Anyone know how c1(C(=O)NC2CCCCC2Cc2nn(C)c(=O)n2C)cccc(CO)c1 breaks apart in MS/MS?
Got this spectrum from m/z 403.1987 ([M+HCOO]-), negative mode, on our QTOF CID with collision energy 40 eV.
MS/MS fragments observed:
**S [over 30%]** 357.1921
**M [5 to 30%]** 107.0500, 241.1342, 249.1357, 327.1822
Collision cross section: 198.9
